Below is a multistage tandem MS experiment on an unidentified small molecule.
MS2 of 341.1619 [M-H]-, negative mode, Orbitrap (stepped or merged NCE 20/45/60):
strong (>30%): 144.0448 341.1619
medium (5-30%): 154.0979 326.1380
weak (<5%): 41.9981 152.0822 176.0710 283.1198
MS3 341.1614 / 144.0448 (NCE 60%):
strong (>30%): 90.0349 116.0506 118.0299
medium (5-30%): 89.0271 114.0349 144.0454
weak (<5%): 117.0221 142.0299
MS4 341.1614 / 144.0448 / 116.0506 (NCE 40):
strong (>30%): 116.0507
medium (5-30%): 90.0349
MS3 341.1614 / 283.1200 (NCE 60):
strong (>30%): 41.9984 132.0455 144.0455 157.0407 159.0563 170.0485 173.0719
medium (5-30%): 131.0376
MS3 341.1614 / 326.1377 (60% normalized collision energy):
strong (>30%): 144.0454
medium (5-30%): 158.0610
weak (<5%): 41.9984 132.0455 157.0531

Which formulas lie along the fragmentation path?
C18H21N4O3-, minus C9H15N3O2 gives C9H6NO-, minus CO gives C8H6N-
C18H21N4O3-, minus C3H6O gives C15H15N4O2-
C18H21N4O3-, minus CH3 gives C17H18N4O3-
Formula: C18H22N4O3
Smiles: COc1ccc2[nH]cc(CC(=O)N3CCC4C(C3)NC(=O)N4C)c2c1
